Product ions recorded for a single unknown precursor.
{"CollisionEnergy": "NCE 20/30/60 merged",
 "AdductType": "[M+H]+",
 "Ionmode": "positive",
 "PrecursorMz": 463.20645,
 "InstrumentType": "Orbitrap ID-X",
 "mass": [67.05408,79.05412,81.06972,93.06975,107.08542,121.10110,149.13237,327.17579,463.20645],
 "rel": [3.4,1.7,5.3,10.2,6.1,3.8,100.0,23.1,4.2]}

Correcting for [M+H]+, the parent compound comes out at 463.20645 - 1.0073 = 462.1992 Da.
108 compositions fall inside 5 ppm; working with C24H31FN2O4S (+0.7 ppm; RDBE 10).
What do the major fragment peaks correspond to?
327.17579 C21H24FO2+, loss of C3H8N2O2S
149.13237 C11H17+, loss of C13H15FN2O4S
121.10110 C9H13+, loss of C15H19FN2O4S
107.08542 C8H11+, loss of C16H21FN2O4S
93.06975 C7H9+, loss of C17H23FN2O4S
81.06972 C6H9+, loss of C18H23FN2O4S
Result: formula C24H31FN2O4S, SMILES O=C(NS(=O)(=O)N1CCC1)c1cc(C2CC2)c(OCC23CC4CC(CC(C4)C2)C3)cc1F
